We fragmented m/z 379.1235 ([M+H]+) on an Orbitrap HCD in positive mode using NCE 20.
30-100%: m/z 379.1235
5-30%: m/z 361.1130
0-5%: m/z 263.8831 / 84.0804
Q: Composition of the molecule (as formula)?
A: C17H16F6N2O
Q: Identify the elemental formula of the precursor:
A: C17H17F6N2O+
Q: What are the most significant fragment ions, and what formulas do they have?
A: 361.1130 C17H15F6N2+
Q: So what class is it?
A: Quinolines and derivatives / 4-quinolinemethanols
Q: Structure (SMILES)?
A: OC(c1cc(C(F)(F)F)nc2c(C(F)(F)F)cccc12)C1CCCCN1
Q: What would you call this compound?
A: mefloquine
